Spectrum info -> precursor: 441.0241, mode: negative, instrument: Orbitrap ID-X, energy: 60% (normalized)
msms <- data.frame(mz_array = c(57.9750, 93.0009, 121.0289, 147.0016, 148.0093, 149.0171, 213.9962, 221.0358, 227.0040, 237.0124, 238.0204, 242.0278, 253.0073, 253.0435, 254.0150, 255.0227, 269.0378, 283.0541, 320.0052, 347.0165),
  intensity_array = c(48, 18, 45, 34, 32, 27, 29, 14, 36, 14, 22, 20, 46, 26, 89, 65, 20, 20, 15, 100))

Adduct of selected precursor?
[M-H]-
What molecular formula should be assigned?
C17H18N2O6S3
Key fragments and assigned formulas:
347.0165 C15H11N2O4S2-, 147.0016 C7H3N2S-, 121.0289 C7H5O2-
Annotated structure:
CCS(=O)(=O)c1nc2ccc(NS(=O)(=O)c3cc(OC)ccc3OC)cc2s1
What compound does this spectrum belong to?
N-[2-(ETHANESULFONYL)-1,3-BENZOTHIAZOL-6-YL]-2,5-DIMETHOXYBENZENE-1-SULFONAMIDE
